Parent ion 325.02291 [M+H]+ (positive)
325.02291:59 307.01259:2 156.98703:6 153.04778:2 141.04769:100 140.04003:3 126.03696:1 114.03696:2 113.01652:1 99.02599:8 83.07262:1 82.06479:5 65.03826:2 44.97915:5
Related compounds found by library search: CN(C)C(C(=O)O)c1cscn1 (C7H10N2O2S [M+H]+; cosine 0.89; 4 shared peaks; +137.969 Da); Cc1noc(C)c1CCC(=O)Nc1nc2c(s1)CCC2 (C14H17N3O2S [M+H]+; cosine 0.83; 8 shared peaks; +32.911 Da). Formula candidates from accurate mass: C14H13ClN2OS2 (-0.5 ppm), C9H2F2N8O4 (-3.3 ppm), C17H6F2N2OS (-3.9 ppm); 58 CHNOPSFCl formulas within 5 ppm. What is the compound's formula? C14H13ClN2OS2. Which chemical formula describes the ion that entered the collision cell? C14H14ClN2OS2+. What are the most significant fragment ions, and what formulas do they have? 156.98703 C7H6ClS+; 141.04769 C6H9N2S+; 140.04003 C6H8N2S+; 44.97915 CHS+. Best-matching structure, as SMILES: O=C(CSc1ccc(Cl)cc1)Nc1nc2c(s1)CCC2. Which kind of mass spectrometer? Orbitrap ID-X. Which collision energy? NCE 20/30/60 merged.
